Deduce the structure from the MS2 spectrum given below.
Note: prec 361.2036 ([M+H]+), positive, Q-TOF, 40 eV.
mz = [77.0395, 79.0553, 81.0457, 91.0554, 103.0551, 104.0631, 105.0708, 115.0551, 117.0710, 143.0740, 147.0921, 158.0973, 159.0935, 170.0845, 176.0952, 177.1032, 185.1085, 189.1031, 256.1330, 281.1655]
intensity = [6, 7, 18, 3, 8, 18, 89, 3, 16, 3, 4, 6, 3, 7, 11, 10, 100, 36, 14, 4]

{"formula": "C22H24N4O", "smiles": "c1(NCc2ccnn2CCc2ccccc2)ccc2c(c1)CCCC(=O)N2", "name": "7-({[1-(2-phenylethyl)-1H-pyrazol-5-yl]methyl}amino)-2,3,4,5-tetrahydro-1H-1-benzazepin-2-one"}
